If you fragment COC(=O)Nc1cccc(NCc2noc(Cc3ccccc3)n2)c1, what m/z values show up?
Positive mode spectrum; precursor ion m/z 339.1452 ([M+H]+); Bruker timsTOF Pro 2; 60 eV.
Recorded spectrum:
ProductMz intensity
91.055 100
162.067 72
160.051 62
134.072 53
172.051 51
132.056 25
147.056 24
161.083 19
